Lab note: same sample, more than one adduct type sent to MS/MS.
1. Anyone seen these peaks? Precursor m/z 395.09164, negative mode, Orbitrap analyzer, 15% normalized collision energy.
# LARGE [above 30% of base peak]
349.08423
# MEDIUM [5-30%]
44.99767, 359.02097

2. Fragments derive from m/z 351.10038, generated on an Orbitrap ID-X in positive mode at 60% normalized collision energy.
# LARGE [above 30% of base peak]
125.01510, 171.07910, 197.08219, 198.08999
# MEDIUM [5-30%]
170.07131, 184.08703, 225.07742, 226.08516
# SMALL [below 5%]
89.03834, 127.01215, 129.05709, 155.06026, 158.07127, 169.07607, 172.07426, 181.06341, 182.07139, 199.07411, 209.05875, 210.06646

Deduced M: 350.0934 from 395.09164 as [M+HCOO]-, 350.0931 from 351.10038 as [M+H]+.
Question: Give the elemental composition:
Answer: C19H15ClN4O
Question: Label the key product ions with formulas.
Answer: from the [M+H]+ precursor, 226.08516 C12H10N4O+, 225.07742 C12H9N4O+, 198.08999 C11H10N4+, 197.08219 C11H9N4+, 125.01510 C7H6Cl+
Question: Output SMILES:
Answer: Nc1n[nH]c2cc(-c3ccc(=O)n(Cc4cccc(Cl)c4)c3)ccc12
